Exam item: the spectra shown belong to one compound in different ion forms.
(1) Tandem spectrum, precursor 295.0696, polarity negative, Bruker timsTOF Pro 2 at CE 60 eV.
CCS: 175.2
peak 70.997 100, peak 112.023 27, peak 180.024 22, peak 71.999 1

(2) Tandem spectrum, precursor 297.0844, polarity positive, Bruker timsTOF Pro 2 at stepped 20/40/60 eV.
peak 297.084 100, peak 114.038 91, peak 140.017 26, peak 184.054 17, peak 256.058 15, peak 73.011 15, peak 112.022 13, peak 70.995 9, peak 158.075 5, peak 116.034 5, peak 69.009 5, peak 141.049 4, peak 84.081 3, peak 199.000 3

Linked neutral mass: 296.0769 from 295.0696 as [M-H]-, 296.0771 from 297.0844 as [M+H]+
formula: C12H16N4OS2
fragments: from the [M+H]+ precursor, 184.054 C7H10N3OS+, 158.075 C6H12N3S+, 140.017 C6H6NOS+, 114.038 C5H8NS+, 112.022 C5H6NS+
smiles: Cc1nc(C)c(C(=O)Nc2nnc(CC(C)C)s2)s1
